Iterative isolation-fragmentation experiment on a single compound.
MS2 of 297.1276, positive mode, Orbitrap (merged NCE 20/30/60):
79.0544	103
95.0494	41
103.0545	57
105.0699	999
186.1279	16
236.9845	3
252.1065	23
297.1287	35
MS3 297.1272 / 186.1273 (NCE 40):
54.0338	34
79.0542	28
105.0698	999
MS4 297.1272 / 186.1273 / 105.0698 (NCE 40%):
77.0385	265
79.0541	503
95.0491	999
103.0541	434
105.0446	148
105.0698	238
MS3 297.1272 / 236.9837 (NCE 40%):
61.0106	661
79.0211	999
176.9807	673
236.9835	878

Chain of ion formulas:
C14H21N2O3S+, minus CH5NO3S gives C13H16N+, minus C5H7N gives C8H9+
Precursor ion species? [M+H]+
Candidate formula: C14H20N2O3S
2D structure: Cc1cccc(CNC2(C(N)=O)CCS(=O)(=O)CC2)c1
